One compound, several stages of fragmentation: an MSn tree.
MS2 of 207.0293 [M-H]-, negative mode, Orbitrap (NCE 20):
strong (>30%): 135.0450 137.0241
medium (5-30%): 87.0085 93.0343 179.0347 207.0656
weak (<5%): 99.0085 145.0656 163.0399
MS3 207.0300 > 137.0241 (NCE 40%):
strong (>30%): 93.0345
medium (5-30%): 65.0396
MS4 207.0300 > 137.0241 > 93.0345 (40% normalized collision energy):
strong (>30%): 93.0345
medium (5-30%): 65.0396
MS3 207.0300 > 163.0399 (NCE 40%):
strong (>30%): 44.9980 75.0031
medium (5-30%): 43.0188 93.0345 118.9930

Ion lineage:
C10H7O5- -(C3H2O2)-> C7H5O3- -(CO2)-> C6H5O-
C10H7O5- -(CO2)-> C9H7O3-
Question: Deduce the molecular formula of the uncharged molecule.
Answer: C10H8O5
Question: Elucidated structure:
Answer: C=C(Oc1cccc(C(=O)O)c1)C(=O)O
Question: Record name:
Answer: 3-[(1-Carboxyvinyl)oxy]benzoic acid
